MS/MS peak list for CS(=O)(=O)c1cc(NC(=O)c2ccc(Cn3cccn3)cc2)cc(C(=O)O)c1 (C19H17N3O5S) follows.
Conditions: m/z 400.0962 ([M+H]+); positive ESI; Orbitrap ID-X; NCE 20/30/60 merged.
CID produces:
dominant, 30-100%: 118.0410,90.0460 [C7H6+],332.0586 [C16H14NO5S+] | intermediate, 5-30%: 400.0959 [C19H18N3O5S+],350.0688,225.0786,66.0461,135.0438 | minor, 0-5%: 89.0382 [C7H5+],304.0644 [C15H14NO4S+],122.0359
